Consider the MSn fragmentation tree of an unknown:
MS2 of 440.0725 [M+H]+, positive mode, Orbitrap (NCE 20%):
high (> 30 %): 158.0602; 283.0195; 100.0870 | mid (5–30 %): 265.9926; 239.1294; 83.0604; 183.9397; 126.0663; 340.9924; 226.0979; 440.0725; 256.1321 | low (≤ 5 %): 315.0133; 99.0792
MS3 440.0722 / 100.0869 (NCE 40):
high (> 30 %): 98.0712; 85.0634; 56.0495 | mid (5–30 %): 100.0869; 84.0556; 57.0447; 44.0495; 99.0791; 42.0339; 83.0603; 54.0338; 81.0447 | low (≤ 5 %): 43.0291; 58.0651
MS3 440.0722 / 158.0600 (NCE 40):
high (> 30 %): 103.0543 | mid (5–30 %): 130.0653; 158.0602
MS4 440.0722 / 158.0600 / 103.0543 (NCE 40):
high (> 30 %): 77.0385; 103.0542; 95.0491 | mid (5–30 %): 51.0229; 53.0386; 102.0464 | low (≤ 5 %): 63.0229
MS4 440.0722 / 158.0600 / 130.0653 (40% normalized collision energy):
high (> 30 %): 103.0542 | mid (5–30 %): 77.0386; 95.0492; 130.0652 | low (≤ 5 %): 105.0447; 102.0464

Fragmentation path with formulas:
C20H19BrN5O2+, minus C16H9BrN2O2 gives C4H10N3+
What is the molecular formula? C20H18BrN5O2
Which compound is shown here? 5-BROMO-N-METHYL-N-{2-[5-(5-METHYL-1H-INDOL-2-YL)-1,2,4-OXADIAZOL-3-YL]ETHYL}PYRIDINE-3-CARBOXAMIDE
Putative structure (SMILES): Cc1ccc2[nH]c(-c3nc(CCN(C)C(=O)c4cncc(Br)c4)no3)cc2c1
